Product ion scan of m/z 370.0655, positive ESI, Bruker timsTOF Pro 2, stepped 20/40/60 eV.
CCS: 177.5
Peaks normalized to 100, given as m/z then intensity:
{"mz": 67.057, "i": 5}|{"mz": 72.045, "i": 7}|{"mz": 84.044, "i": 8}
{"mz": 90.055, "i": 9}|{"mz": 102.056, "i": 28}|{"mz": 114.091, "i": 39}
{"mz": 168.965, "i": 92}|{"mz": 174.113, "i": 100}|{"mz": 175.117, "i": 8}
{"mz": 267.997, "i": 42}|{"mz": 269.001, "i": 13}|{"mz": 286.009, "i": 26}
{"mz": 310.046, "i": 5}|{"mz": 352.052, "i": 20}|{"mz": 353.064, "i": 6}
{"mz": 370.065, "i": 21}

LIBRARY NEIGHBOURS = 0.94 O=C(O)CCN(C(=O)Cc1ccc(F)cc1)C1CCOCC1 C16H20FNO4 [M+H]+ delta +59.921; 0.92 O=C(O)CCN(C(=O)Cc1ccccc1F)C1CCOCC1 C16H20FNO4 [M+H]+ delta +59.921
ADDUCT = [M+H]+
FORMULA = C16H20BrNO4
FRAGMENTS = 286.009 C11H13BrNO3+; 267.997 C11H11BrNO2+; 174.113 C8H16NO3+; 168.965 C7H6Br+; 114.091 C6H12NO+; 102.056 C4H8NO2+; 90.055 C3H8NO2+; 84.044 C4H6NO+
GROUPS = carboxylic acid; amide; benzene ring; aryl bromide
SMILES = O=C(O)CCN(C(=O)Cc1ccc(Br)cc1)C1CCOCC1
